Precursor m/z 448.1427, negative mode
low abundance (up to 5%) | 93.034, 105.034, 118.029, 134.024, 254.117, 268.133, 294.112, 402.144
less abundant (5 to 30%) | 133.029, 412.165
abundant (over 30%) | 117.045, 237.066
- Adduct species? [M+Cl]-
- Formula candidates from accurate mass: C21H27F3NO2P (+0.4 ppm), C20H24ClN7O (+0.5 ppm), C17H33ClFN3OS2 (-1.1 ppm), C25H23N3O3 (-1.6 ppm), C17H30ClF2N3O2S (+4.3 ppm); 59 CHNOPSFCl formulas within 5 ppm
- Candidate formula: C25H23N3O3
- Major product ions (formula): 237.066 C14H9N2O2-, 133.029 C8H5O2-, 117.045 C7H5N2-
- Annotated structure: N(C(=O)COc1ccccc1C(=O)Nc1ccc(C#N)cc1)c1c(C)cccc1CC
- Instrument: Orbitrap ID-X, MSn scans merged into one pseudo-MS2
- Which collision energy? merged NCE 15/20/40/60
